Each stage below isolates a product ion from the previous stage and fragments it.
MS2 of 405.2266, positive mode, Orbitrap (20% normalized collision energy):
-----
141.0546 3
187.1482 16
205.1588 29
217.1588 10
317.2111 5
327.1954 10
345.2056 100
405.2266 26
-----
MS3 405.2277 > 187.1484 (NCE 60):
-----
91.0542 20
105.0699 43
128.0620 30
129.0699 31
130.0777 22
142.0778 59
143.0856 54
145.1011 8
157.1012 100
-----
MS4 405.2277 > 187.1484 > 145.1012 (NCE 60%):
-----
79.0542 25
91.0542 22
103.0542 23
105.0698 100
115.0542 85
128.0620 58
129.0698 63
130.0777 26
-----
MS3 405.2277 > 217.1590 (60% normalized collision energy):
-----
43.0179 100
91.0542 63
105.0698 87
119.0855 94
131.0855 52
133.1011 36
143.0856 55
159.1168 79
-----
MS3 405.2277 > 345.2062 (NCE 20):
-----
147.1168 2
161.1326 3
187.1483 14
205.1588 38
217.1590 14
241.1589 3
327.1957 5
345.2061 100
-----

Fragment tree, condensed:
C23H33O6+ -(C9H14O6)-> C14H19+ -(C3H6)-> C11H13+
C23H33O6+ -(C8H12O5)-> C15H21O+
C23H33O6+ -(C2H4O2)-> C21H29O4+
Question: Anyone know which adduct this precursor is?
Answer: [M+H]+
Question: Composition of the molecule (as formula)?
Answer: C23H32O6
Question: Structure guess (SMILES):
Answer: CC(=O)OC1CC(=O)C2(C)C3CC4=C(OC(C)CC4=O)OC3(C)CCC2C1(C)C
